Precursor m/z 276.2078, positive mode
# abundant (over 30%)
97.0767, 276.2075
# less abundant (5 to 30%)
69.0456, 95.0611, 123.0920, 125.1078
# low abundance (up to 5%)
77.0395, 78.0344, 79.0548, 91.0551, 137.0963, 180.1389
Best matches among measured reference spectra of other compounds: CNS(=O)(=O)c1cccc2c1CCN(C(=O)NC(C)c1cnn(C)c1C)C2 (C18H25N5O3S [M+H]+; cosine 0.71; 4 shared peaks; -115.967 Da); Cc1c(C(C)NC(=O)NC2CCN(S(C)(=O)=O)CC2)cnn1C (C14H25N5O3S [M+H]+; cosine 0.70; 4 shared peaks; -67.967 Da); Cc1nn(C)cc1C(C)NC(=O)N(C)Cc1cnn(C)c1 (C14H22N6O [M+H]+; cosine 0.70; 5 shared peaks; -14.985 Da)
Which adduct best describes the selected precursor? [M+H]+
What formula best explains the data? C16H25N3O
Main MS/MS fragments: 180.1389 C11H18NO+, 137.0963 C9H13O+, 125.1078 C7H13N2+, 123.0920 C7H11N2+, 97.0767 C5H9N2+, 95.0611 C5H7N2+, 91.0551 C7H7+, 69.0456 C3H5N2+
What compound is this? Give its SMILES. C1CCC12C(NC(C)c1cnn(CC)c1)C1CCOC12
MS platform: Bruker timsTOF Pro 2
Energy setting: stepped 20/40/60 eV
Collision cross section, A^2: 174.0
